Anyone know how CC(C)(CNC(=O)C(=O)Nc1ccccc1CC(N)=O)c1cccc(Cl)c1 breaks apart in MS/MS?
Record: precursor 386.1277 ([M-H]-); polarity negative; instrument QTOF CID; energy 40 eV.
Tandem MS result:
106.066:100 116.051:28 132.045:37 134.059:2 149.073:4 153.048:23 159.057:9 171.057:26 253.076:4 325.112:78 343.120:5
